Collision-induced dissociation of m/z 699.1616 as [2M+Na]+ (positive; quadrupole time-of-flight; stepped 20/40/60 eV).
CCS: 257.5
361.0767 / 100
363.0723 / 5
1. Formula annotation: C14H18N4O2S2
